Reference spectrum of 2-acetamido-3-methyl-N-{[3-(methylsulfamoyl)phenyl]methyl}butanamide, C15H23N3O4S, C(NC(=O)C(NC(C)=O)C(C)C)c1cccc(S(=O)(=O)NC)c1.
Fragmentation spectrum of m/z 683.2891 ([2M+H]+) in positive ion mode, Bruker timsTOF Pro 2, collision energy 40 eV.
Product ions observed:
m/z 72.0810 intensidad 83 (C4H10N+)
m/z 114.0921 intensidad 605 (C6H12NO+)
m/z 142.0873 intensidad 999 (C7H12NO2+)
m/z 184.0413 intensidad 45 (C8H10NO2S+)
m/z 300.1377 intensidad 22 (C13H22N3O3S+)
m/z 342.1466 intensidad 52 (C15H24N3O4S+)
